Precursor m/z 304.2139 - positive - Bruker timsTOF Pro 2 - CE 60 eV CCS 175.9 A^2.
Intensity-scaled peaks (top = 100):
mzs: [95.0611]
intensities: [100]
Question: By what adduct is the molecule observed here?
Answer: [M+H]+
Question: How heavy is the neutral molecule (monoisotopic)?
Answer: 303.2059
Question: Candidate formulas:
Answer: C13H26FN5O2 (-1.4 ppm), C16H25N5O (+2.4 ppm), C14H30N3O2P (-3.1 ppm), C13H29N5OS (-8.8 ppm); 8 CHNOPSFCl formulas within 10 ppm
Question: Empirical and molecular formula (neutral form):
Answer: C16H25N5O
Question: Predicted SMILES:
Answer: CCOCC1CN(Cc2cnn(C)c2)CC1c1cnn(C)c1
